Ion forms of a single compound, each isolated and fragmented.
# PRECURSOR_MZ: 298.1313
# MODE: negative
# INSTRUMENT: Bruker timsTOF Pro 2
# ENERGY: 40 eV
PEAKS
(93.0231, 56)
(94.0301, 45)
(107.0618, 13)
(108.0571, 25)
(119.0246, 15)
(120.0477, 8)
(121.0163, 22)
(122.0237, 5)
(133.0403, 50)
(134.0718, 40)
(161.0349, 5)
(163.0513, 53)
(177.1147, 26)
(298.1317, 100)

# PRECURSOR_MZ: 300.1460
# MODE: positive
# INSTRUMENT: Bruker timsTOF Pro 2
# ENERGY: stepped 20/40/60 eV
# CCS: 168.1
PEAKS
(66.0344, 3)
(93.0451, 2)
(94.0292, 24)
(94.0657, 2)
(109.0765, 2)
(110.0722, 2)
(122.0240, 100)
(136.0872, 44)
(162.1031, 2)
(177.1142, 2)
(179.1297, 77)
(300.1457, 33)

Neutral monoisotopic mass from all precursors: 299.1386 from 298.1313 as [M-H]-; 299.1387 from 300.1460 as [M+H]+.
Q: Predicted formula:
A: C15H17N5O2
Q: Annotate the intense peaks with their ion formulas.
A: from the [M-H]- precursor, 177.1147 C9H13N4-, 163.0513 C8H7N2O2-, 134.0718 C7H8N3-, 133.0403 C7H5N2O-, 94.0301 C5H4NO-
Q: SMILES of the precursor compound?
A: Cc1ccnc(N2CCN(C(=O)c3ccc(=O)[nH]c3)CC2)n1
